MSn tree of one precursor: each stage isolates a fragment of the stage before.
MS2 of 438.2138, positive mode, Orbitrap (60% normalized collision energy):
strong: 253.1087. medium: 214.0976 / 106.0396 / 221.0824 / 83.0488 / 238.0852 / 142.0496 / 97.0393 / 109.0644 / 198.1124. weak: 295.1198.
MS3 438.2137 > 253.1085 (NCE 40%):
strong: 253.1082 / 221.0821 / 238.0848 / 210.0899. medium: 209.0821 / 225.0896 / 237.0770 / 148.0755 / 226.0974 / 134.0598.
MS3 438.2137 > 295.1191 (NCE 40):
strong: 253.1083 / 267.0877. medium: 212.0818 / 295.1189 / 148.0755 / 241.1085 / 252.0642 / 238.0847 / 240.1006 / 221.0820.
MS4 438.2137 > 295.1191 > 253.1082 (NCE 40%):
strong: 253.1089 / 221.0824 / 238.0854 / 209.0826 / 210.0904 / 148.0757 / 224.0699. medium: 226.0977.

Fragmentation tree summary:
C23H28N5O4+ -(C9H15NO3)-> C14H13N4O+
C23H28N5O4+ -(C7H13NO2)-> C16H15N4O2+ -(C2H2O)-> C14H13N4O+
Question: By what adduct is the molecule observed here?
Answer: [M+H]+
Question: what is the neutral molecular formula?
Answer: C23H27N5O4
Question: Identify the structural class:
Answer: Azoles
Question: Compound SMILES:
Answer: c1cc(OC)ccc1-c1nc2cnccn2c1NCCC(=O)N1CCC2(CC1)OCCO2
Question: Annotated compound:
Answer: 1-{1,4-DIOXA-8-AZASPIRO[4.5]DECAN-8-YL}-3-{[2-(4-METHOXYPHENYL)IMIDAZO[1,2-A]PYRAZIN-3-YL]AMINO}PROPAN-1-ONE
